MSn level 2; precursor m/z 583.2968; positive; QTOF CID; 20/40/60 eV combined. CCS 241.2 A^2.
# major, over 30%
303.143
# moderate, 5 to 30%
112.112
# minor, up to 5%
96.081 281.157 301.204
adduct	[2M+Na]+
formula	C13H20N4O3
groups	amide; methoxy; secondary amine; piperazine; pyrimidine
smiles	COc1ncnc(OC)c1C(=O)N1CC(C)NC(C)C1
